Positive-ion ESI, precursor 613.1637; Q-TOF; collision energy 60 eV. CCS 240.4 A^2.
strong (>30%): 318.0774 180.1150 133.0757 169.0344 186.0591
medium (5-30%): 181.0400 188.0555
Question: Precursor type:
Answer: [2M+Na]+
Question: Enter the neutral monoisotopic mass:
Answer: 295.0878
Question: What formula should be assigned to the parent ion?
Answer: C28H34N2NaO8S2+
Question: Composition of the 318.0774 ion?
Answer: C14H17NNaO4S+
Question: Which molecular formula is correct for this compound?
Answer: C14H17NO4S
Question: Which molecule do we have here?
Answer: 4-(3,4-dimethylbenzenesulfonamido)cyclopent-2-ene-1-carboxylic acid
Question: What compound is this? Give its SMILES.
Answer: C1(C(=O)O)C=CC(NS(=O)(=O)c2ccc(C)c(C)c2)C1
